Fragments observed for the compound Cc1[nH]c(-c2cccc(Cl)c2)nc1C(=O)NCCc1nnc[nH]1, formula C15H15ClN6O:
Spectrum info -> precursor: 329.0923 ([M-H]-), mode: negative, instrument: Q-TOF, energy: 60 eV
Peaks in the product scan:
strong (>30%): 82.0418 [C3H4N3-] 111.0672 [C4H7N4-]
medium (5-30%): 81.0335 128.0494 155.0610 [C10H7N2-] 180.0567 [C11H6N3-] 191.0378 [C10H8ClN2-] 216.0334 [C11H7ClN3-]
weak (<5%): 94.0411 [C4H4N3-]
CCS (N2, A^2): 179.2
